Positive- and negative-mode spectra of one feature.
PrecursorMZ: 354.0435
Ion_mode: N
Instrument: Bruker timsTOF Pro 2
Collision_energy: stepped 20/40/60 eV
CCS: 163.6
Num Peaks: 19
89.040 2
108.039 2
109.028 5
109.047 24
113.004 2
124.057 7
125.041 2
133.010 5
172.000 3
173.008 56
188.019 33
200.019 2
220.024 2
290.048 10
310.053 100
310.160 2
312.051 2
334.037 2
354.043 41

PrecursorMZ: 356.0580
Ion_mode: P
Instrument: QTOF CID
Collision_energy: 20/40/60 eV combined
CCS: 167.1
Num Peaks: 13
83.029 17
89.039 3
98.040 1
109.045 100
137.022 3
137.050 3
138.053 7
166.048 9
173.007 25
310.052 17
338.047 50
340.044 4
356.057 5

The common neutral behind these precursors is 355.0508 from 354.0435 as [M-H]-, 355.0507 from 356.0580 as [M+H]+.
formula	C13H13F4NO4S
fragments	from the [M-H]- precursor, 310.053 C12H12F4NO2S-; 188.019 C7H7FNO2S-; 173.008 C7H6FO2S-; 109.047 C4H7F2O-; 109.028 C4H4F3-
smiles	Cc1cc(F)cc(S(=O)(=O)N2CC(C(=O)O)C(C(F)(F)F)C2)c1
